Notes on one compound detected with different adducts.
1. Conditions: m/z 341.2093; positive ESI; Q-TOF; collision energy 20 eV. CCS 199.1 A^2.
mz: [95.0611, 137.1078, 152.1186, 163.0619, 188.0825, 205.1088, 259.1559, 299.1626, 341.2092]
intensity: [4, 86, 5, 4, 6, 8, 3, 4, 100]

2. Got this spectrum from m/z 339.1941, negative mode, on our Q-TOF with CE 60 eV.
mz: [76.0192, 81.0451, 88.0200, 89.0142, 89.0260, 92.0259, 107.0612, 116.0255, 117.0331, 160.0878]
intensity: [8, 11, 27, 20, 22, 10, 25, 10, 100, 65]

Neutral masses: 340.2020 from 341.2093 as [M+H]+, 340.2014 from 339.1941 as [M-H]-.
{"formula": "C18H24N6O", "fragments": "from the [M-H]- precursor, 160.0878 C9H10N3-; 116.0255 C6H2N3-; 89.0142 C5HN2-; 81.0451 C4H5N2-; 76.0192 C5H2N-", "smiles": "c1nc2c(cnn2C(C)C)cc1C(=O)NC(c1cnn(C)c1)C(C)C", "name": "N-[2-methyl-1-(1-methyl-1H-pyrazol-4-yl)propyl]-1-(propan-2-yl)-1H-pyrazolo[3,4-b]pyridine-5-carboxamide"}
